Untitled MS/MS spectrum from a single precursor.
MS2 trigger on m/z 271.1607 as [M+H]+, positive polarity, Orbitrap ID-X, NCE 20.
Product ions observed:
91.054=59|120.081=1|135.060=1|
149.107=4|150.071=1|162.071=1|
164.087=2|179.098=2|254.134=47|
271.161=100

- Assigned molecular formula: C17H19FN2
- Assigned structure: NC1CN(Cc2ccccc2)CC1c1ccc(F)cc1
